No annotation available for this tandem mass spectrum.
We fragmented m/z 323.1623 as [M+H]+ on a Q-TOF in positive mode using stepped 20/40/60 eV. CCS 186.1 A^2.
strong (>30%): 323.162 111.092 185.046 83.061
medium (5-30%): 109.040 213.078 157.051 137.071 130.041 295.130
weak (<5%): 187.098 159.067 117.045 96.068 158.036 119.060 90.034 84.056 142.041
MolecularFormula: C17H18N6O. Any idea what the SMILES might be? CCn1nc(C)cc1C(=O)Nc1nc2cc(C#N)ccc2n1CC.
